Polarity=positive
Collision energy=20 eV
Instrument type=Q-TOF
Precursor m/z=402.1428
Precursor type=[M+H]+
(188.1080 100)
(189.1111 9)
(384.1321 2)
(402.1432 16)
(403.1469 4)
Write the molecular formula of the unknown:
C21H18F3N3O2
SMILES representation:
FC(F)(F)c1cccc(-c2noc(CN3CCC4(C3)OCc3ccccc34)n2)c1
